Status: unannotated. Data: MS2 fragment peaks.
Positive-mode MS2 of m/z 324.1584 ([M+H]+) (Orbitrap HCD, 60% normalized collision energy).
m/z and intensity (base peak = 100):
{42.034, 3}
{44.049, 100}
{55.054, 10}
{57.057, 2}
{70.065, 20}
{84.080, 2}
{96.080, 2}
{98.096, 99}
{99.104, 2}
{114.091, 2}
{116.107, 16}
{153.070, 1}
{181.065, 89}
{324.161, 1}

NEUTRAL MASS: 323.1521
PRECURSOR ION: C20H22NO3+
FRAGMENTS: 181.065 C13H9O+, 116.107 C6H14NO+, 98.096 C6H12N+, 70.065 C4H8N+, 55.054 C4H7+, 44.049 C2H6N+
FORMULA: C20H21NO3
GROUPS: ester, tertiary amine, benzene ring, piperidine
SMILES: CN1CCC(OC(=O)C2c3ccccc3Oc3ccccc32)CC1
